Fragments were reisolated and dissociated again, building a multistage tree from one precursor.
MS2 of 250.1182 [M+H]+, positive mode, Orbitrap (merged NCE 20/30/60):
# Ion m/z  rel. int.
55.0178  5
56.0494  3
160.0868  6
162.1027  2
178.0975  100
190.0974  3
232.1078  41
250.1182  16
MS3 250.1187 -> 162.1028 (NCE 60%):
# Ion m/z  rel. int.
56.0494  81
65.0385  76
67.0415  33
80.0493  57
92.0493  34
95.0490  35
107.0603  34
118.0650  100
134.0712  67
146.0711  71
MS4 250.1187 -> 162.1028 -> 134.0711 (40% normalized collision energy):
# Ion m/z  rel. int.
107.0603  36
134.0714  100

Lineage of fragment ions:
C12H16N3O3+ -(C3H4O3)-> C9H12N3+ -(C2H4)-> C7H8N3+
- Deduce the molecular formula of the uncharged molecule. C12H15N3O3
- Connectivity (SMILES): Cc1cc(=O)n(CCC(=O)O)c2nn(C)c(C)c12
